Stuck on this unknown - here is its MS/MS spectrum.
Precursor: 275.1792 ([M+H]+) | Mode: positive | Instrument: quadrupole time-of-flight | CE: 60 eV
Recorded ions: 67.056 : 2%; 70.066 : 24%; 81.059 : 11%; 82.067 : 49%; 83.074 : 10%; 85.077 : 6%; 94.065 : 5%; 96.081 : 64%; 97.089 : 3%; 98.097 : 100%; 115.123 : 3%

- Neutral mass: 274.1715
- Which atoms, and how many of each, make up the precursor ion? C13H27N2O2S+
- Main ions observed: 98.097 C6H12N+; 96.081 C6H10N+; 82.067 C5H8N+; 81.059 C5H7N+; 70.066 C4H8N+
- Fragment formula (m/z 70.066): C4H8N+
- Which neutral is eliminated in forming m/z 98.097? C7H15NO2S
- Which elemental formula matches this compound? C13H26N2O2S
- In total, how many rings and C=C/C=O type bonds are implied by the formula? 2
- What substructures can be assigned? tertiary amine, sulfonamide, piperidine
- Structure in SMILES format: S(=O)(=O)(CC1CCCCC1)NC1CCN(C)CC1
